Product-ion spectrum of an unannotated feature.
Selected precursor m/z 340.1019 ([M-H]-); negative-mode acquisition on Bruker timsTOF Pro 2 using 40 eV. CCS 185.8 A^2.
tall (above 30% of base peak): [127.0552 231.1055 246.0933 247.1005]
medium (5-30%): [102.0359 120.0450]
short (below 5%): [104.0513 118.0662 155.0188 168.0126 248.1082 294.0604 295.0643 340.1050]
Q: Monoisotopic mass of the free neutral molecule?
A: 341.1086
Q: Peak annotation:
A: 295.0643 C17H13NO2S-; 127.0552 C10H7-; 102.0359 C7H4N-
Q: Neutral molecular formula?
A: C19H19NO3S
Q: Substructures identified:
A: alcohol; aniline nitrogen; benzene ring
Q: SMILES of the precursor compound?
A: c1cc(NCc2cccc3ccccc23)ccc1S(=O)(=O)CCO
